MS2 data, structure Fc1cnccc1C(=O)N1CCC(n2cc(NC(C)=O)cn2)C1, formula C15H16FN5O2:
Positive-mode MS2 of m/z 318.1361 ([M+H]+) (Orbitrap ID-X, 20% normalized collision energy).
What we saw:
+++, 30-100% at m/z 193.0771 [C10H10FN2O+] / 318.1359 [C15H17FN5O2+].
++, 5-30% at m/z 124.0193 [C6H3FNO+] / 276.1257 [C13H15FN5O+].
+, 0-5% at m/z 126.0660 [C5H8N3O+] / 300.1256 [C15H15FN5O+].
